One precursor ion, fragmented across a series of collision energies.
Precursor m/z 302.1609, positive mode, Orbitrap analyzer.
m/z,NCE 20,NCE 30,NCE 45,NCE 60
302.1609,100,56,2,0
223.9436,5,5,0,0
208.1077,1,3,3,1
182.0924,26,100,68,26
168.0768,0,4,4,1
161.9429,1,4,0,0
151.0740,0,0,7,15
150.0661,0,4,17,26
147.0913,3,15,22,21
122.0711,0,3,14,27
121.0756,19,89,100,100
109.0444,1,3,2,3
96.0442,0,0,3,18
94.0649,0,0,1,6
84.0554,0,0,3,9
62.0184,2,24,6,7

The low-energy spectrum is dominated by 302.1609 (C15H20N5O2+), the high-energy spectrum by 121.0756 (C7H9N2+).
- Which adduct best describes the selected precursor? [M+H]+
- Key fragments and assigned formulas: 182.0924 C8H12N3O2+, 151.0740 C7H9N3O+, 150.0661 C7H8N3O+, 147.0913 C9H11N2+, 122.0711 C6H8N3+, 121.0756 C7H9N2+
- Formula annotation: C15H19N5O2
- Proposed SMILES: COCc1cc(=O)nc(N2CCN(c3ccccn3)CC2)[nH]1
